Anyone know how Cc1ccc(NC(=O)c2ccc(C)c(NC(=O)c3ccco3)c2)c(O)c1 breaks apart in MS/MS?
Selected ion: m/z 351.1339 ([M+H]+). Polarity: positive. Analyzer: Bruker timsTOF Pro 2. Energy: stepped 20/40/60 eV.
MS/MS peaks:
77.039 3
95.013 12
144.081 5
172.076 8
200.071 18
228.066 100
CCS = 188.5
